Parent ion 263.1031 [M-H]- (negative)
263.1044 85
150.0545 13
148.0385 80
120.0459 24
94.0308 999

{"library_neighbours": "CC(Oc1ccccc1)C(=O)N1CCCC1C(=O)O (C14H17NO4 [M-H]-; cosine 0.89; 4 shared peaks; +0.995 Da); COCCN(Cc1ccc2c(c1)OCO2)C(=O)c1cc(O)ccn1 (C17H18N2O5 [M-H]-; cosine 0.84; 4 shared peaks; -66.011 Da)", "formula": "C13H16N2O4", "precursor_ion": "C13H15N2O4-", "smiles": "CC(Oc1cccnc1)C(=O)N1CCCC1C(=O)O", "instrument": "Bruker timsTOF Pro 2", "collision_energy": "20/40/60 eV combined", "ccs": "161.0"}
